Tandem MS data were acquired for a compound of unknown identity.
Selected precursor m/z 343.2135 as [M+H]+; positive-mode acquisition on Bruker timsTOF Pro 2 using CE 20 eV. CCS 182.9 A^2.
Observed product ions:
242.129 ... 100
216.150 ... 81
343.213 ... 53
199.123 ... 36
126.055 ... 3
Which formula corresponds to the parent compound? C19H26N4O2. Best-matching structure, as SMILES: O=C(NCc1nccn1CCCc1ccccc1)NCC1CCCO1.
